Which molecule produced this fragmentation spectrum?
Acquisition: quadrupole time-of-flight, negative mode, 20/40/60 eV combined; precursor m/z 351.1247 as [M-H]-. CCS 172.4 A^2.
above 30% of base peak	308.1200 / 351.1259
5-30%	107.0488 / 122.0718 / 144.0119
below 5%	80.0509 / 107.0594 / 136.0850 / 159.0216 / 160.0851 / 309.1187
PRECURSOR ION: C14H19N6O3S-
FORMULA: C14H20N6O3S
SMILES: CN1CCN(S(=O)(=O)c2cc(C(N)=O)n(C)c2)CC1c1ncc[nH]1
